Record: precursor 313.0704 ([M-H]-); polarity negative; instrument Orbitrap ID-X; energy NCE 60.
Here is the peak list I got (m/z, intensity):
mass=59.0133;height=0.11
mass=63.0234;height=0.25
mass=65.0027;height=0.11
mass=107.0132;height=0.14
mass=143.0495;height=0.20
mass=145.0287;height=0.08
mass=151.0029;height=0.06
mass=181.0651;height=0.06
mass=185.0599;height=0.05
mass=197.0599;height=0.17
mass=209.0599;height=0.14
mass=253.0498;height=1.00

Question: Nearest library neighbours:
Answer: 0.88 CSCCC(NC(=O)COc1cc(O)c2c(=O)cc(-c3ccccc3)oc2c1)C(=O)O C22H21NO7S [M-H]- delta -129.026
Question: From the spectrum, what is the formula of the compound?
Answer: C17H14O6
Question: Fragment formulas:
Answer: 253.0498 C15H9O4-, 209.0599 C14H9O2-, 197.0599 C13H9O2-, 143.0495 C10H7O-, 107.0132 C6H3O2-, 65.0027 C4HO-, 63.0234 C5H3-, 59.0133 C2H3O2-
Question: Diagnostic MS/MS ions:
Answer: 59.0133 = acetate or sugar cross-ring ion
Question: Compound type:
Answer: Phenylpropanoids and polyketides > Flavonoids
Question: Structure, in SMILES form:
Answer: CC(=O)OC1C(=O)c2c(O)cc(O)cc2OC1c1ccccc1
